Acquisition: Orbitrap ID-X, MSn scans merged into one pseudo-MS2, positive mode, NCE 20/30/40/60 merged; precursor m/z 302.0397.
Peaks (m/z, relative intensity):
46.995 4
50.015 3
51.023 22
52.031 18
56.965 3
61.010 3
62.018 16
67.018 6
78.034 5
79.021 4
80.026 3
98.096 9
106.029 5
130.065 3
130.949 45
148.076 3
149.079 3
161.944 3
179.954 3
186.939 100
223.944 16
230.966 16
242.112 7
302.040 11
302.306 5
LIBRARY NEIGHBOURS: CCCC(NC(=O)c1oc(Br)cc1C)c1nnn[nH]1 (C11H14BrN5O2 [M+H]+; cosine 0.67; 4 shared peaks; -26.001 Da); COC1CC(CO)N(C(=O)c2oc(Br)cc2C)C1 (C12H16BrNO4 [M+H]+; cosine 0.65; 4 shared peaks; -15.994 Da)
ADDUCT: [M+H]+
FORMULA: C12H16BrNO3
PRECURSOR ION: C12H17BrNO3+
GROUPS: amide, morpholine, furan, aryl bromide
SMILES: c1(Br)cc(C)c(C(=O)N2CCOC(CC)C2)o1
